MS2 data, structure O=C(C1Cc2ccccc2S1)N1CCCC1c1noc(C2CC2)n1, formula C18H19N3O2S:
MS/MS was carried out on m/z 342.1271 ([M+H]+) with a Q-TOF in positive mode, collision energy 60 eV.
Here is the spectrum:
large [30-100%]: 135.027 [C8H7S+], 91.055 [C7H7+]. medium [5-30%]: 70.067 [C4H8N+].
CCS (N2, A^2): 180.4
